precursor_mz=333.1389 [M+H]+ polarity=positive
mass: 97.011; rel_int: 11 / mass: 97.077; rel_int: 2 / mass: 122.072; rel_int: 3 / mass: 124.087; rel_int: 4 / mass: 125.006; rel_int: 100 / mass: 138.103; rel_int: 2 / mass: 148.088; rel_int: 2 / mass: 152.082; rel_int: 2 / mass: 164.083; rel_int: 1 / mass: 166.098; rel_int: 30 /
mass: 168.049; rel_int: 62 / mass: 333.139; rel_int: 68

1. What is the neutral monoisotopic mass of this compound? 332.1307
2. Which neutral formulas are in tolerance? C10H26Cl2N6S (-0.1 ppm), C16H20N4O2S (+2.8 ppm), C15H22ClF5 (-4.2 ppm), C9H21FN4O8 (-8.2 ppm), C15H19F3N2O3 (-9.5 ppm); 64 CHNOPSFCl formulas within 10 ppm
3. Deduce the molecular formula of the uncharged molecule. C16H20N4O2S
4. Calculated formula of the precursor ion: C16H21N4O2S+
5. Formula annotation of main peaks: 168.049 C8H10NOS+; 166.098 C8H12N3O+; 125.006 C6H5OS+; 124.087 C6H10N3+; 97.011 C5H5S+
6. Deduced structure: Cc1cscc1C(=O)N1CCOC(c2ccnc(N(C)C)n2)C1
7. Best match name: N,N-dimethyl-4-[4-(4-methylthiophene-3-carbonyl)morpholin-2-yl]pyrimidin-2-amine
8. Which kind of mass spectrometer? Bruker timsTOF Pro 2
9. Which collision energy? stepped 20/40/60 eV
10. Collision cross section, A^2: 179.5
